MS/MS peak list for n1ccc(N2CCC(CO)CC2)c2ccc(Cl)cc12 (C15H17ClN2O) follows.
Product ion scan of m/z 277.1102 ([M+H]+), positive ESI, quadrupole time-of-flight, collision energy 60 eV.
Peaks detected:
mz,intensity
191.038,100
156.069,58
163.019,46
129.058,34
179.038,29
155.061,28
203.038,27
128.050,21
177.035,20
190.033,15
151.019,13
205.053,12
144.069,10
245.085,9
168.070,6
217.054,6
162.011,6
136.008,4
101.039,3
Collision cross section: 163.5
